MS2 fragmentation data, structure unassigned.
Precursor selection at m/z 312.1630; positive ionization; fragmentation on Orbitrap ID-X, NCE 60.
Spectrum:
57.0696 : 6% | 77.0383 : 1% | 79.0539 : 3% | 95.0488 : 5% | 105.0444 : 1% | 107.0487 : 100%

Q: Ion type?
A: [M+H]+
Q: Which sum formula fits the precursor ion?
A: C16H26NO3S+
Q: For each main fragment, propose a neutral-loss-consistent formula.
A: 107.0487 C7H7O+, 95.0488 C6H7O+, 57.0696 C4H9+
Q: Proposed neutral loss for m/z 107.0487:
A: C9H19NO2S
Q: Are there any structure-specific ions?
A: 107.0487 = hydroxybenzyl; 57.0696 = butyl cation
Q: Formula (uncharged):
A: C16H25NO3S
Q: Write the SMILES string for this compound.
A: CCCCOc1ccc(CNC2(C)CCS(=O)(=O)C2)cc1
